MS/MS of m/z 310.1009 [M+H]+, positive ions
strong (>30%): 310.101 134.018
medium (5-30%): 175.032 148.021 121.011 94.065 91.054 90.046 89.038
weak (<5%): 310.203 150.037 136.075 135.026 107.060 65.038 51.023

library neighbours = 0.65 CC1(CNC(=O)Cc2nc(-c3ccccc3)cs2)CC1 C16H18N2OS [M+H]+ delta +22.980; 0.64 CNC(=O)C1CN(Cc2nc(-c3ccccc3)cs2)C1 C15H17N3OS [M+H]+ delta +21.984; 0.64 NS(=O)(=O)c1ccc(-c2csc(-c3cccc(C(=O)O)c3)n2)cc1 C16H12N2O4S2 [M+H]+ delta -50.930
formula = C17H15N3OS
fragments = 175.032 C9H7N2S+, 107.060 C6H7N2+, 94.065 C6H8N+
smiles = CC(=O)Nc1ccc(Nc2nc(-c3ccccc3)cs2)cc1
instrument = Orbitrap ID-X, MSn scans merged into one pseudo-MS2
collision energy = merged NCE 20/40/60
